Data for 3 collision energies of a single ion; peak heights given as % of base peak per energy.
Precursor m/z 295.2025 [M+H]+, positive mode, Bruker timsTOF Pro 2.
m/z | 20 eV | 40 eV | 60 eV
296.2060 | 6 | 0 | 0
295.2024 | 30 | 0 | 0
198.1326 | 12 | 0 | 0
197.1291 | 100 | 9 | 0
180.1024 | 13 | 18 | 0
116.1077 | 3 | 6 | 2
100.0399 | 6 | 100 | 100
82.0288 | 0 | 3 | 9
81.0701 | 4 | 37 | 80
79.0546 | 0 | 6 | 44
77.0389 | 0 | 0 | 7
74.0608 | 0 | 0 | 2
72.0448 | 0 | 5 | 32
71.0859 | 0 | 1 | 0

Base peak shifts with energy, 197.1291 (C10H17N2O2+) first, then 100.0399 (C4H6NO2+) at the top of the ramp.
Annotate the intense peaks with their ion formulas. 197.1291 C10H17N2O2+, 180.1024 C10H14NO2+, 100.0399 C4H6NO2+, 81.0701 C6H9+, 79.0546 C6H7+, 72.0448 C3H6NO+. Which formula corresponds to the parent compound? C16H26N2O3. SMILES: CC(C)CCC(=O)NC1CCC(N2C(=O)CCC2=O)CC1.
